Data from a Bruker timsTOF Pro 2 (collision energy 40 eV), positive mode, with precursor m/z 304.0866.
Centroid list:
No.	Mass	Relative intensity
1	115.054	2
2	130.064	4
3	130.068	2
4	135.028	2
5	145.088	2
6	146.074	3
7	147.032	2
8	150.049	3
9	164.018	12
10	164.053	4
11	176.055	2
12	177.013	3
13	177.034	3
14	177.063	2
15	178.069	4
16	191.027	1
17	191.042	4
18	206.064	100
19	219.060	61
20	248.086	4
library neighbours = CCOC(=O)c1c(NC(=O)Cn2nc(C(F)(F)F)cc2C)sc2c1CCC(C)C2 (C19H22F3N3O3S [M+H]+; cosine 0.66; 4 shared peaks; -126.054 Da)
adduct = [M+H-NH3]+
candidate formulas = C13H16N6O2S (+1.0 ppm), C7H19Cl2FN8O (+4.9 ppm), C11H19F3O7 (-7.5 ppm); 64 CHNOPSFCl formulas within 10 ppm
formula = C13H16N6O2S
precursor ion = C13H14N5O2S+
rdbe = 9
name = 6-methyl-2-[2-(1H-1,2,3,4-tetrazol-1-yl)acetamido]-4,5,6,7-tetrahydro-1-benzothiophene-3-carboxamide
smiles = C1CC(C)Cc2sc(NC(=O)Cn3cnnn3)c(C(N)=O)c21
